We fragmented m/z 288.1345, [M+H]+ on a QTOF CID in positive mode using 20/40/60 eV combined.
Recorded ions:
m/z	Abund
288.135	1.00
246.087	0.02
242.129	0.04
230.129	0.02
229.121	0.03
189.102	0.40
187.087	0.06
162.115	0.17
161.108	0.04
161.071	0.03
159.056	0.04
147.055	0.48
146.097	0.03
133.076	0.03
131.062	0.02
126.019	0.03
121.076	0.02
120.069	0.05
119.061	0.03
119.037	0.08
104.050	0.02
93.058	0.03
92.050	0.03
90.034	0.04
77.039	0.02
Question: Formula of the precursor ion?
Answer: C15H18N3O3+
Question: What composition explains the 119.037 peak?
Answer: C7H5NO+
Question: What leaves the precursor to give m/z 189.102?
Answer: C4H5NO2
Question: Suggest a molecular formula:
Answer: C15H17N3O3
Question: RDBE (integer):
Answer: 9
Question: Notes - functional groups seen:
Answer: amide, alcohol, aniline nitrogen, benzene ring, pyrrolidine
Question: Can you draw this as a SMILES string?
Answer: O=C(Nc1cccc(N2CCCC2)c1)c1cc(CO)on1
